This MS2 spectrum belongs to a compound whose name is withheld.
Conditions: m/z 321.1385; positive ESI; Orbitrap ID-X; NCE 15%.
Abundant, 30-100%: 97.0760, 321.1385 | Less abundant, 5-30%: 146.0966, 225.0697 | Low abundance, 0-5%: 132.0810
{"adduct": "[M+H]+", "formula": "C15H20N4O2S", "smiles": "Cc1nn(C)cc1S(=O)(=O)NCC1Cc2ccccc2CN1"}
